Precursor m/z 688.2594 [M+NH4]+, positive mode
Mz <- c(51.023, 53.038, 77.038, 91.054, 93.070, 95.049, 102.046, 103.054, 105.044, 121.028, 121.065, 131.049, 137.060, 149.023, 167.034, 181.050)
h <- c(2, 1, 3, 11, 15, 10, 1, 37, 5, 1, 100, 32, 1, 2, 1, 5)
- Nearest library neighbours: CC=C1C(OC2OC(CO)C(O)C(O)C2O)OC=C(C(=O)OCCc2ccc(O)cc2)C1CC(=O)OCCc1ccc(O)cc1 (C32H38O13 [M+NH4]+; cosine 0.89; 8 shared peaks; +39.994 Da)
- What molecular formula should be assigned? C34H38O14
- Which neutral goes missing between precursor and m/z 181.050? C25H33NO10
- Any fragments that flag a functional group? 91.054 = benzyl/tropylium, 77.038 = phenyl
- Rings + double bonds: 16
- Groups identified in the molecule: ester; phenol; alcohol; methoxy; glycoside; benzene ring
- Structure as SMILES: COC(=O)C1=COC(OC2OC(CO)C(O)C(O)C2O)C(=CCOC(=O)C=Cc2ccccc2)C1CC(=O)OCCc1ccc(O)cc1
- Instrument: Orbitrap ID-X
- CE: NCE 60%
